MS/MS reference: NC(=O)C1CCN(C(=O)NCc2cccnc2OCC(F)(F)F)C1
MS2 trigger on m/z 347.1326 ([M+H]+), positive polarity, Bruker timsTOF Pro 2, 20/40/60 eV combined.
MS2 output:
m/z       height    Annotation
190.0484  100       C8H7F3NO+
347.1333  52        C14H18F3N4O3+
98.0606   46        C5H8NO+
141.0665  41
115.0872  24        C5H11N2O+
92.0499   23        C6H6N+
124.0399  22
330.1069  20        C14H15F3N3O3+
304.1274  12        C13H17F3N3O2+
86.0604   8         C4H8NO+
96.0448   7         C5H6NO+
162.0532  6         C7H7F3N+
113.0713  5         C5H9N2O+
110.0407  5
70.0660   4         C4H8N+
CCS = 172.0
